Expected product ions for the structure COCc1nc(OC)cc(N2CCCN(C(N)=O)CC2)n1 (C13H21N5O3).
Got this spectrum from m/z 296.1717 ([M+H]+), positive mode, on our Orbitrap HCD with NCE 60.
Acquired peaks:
<mz>45.0334 56.0129 56.0493 58.0649 68.0492 80.0491 82.0647 86.0597 107.0599 123.0551 135.0424 137.0706 150.0658 163.0734 164.0817 178.0974 182.0922 196.1078 210.1238</mz>
<h>160 240 1000 297 274 130 115 204 203 298 122 157 163 124 488 434 508 320 282</h>
<ion>"C2H5O+" "C2H2NO+" "C3H6N+" "C3H8N+" "C4H6N+" "C5H6N+" "C5H8N+" "C4H8NO+" "C6H7N2+" "C6H7N2O+" "C6H5N3O+" "C7H9N2O+" "C7H8N3O+" "C8H9N3O+" "C8H10N3O+" "C9H12N3O+" "C8H12N3O2+" "C9H14N3O2+" "C10H16N3O2+"</ion>
